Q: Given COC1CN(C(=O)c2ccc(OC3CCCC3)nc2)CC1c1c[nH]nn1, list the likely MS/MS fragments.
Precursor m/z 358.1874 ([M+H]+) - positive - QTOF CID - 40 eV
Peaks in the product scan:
{"masses": [80.050, 82.066, 92.050, 94.029, 109.077, 112.076, 122.024, 124.076, 137.083, 169.109], "heights": [10, 3, 7, 8, 7, 6, 100, 4, 5, 27], "label": ["C5H6N+", "C5H8N+", "C6H6N+", "C5H4NO+", "", "C6H10NO+", "C6H4NO2+", "", "C6H9N4+", "C7H13N4O+"]}
CCS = 194.0
